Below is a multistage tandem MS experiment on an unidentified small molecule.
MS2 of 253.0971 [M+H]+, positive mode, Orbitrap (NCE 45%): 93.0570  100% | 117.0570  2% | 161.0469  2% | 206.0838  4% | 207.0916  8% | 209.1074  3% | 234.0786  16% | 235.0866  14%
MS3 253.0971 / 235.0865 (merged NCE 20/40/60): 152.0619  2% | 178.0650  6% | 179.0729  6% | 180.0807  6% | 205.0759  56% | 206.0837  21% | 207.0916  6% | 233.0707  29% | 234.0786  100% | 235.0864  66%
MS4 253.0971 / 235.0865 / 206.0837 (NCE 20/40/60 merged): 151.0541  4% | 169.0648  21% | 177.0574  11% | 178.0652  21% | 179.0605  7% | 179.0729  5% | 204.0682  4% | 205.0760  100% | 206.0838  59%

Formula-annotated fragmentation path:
C15H13N2O2+, minus H2O gives C15H11N2O+, minus CHO gives C14H10N2+
Q: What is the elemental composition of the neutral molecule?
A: C15H12N2O2
Q: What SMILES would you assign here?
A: O=C(O)c1cc2ccccc2n1Cc1ccncc1
Q: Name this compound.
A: 1-[(pyridin-4-yl)methyl]-1H-indole-2-carboxylic acid
